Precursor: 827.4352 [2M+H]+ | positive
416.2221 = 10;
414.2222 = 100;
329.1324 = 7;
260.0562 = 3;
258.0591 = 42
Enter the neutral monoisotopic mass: 413.2137
Neutral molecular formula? C23H31N3O2S
Assign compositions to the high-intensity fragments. 258.0591 C14H12NO2S+
Functional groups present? amide; tertiary amine; benzene ring; piperidine; thiophene
Give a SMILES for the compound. CCC(C)NC(=O)c1cccc(CNC(=O)c2ccc(CN3CCCCC3)s2)c1
Instrument: Bruker timsTOF Pro 2
Energy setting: 20/40/60 eV combined
Collision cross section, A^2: 287.0
